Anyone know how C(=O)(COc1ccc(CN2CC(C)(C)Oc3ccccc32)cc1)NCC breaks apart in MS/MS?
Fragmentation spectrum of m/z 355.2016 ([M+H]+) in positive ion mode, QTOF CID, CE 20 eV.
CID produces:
```
192.1026; 100% = C11H14NO2+
355.2011; 19% = C21H27N2O3+
176.1076; 10% = C11H14NO+
86.0599; 7% = C4H8NO+
```
CCS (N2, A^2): 182.8
